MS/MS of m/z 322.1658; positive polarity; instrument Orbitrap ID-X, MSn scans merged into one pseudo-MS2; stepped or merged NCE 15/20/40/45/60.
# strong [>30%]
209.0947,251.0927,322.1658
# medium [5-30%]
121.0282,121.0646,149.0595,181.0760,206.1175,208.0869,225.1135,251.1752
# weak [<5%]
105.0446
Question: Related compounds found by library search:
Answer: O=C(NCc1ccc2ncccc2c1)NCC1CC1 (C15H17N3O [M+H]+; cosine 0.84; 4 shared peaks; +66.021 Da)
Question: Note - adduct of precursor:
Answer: [M+H]+
Question: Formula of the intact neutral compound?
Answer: C18H19N5O
Question: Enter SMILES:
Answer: c1ccc2c(c1)ncn2-c1ccc(CNC(=O)NC2CCC2)cn1
